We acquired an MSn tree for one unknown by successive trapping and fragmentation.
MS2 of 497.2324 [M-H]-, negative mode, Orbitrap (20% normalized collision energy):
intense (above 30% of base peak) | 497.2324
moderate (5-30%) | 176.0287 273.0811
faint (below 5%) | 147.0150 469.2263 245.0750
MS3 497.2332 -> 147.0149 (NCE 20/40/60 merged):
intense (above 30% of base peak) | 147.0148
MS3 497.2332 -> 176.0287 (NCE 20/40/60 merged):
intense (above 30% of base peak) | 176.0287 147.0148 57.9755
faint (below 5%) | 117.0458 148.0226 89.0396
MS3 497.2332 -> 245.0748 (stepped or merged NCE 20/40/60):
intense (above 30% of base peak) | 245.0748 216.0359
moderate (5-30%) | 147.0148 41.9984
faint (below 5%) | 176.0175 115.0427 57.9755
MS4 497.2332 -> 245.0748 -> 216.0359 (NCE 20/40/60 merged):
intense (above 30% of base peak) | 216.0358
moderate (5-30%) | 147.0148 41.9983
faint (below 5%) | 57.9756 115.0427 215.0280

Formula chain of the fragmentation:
C25H33N6O3S- -(C17H27N3O3)-> C8H6N3S-
C25H33N6O3S- -(C12H20N4O2)-> C13H13N2OS- -(C2H5)-> C11H8N2OS-
{"formula": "C25H34N6O3S", "class": "Organic acids and derivatives > Carboxylic acids and derivatives > Amino acids, peptides, and analogues", "smiles": "CNC(C)C(=O)NC(C(=O)N1CCCC1C(=O)Nc1snnc1-c1ccccc1)C1CCCCC1"}
